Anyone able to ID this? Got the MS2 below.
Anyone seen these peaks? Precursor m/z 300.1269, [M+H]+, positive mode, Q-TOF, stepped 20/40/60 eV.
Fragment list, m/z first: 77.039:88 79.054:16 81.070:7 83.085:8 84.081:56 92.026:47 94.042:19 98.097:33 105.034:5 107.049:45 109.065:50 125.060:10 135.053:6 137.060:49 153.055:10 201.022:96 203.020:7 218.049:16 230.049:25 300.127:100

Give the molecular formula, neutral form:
C14H21NO4S
Canonical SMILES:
COc1ccc(OC)c(S(=O)(=O)N2CCCCC2C)c1
So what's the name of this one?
1-(2,5-dimethoxybenzenesulfonyl)-2-methylpiperidine
